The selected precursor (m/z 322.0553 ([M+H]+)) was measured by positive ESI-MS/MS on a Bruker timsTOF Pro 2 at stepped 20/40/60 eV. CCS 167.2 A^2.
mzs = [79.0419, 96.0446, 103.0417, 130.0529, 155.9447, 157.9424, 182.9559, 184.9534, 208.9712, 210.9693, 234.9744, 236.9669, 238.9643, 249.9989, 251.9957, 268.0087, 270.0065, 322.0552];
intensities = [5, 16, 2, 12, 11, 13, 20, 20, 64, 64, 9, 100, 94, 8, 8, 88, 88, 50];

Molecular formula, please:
C14H16BrN3O
Exam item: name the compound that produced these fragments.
7-bromo-2-{[(cyclopropylmethyl)(methyl)amino]methyl}-4H-pyrido[1,2-a]pyrimidin-4-one
Annotation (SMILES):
CN(Cc1cc(=O)n2cc(Br)ccc2n1)CC1CC1
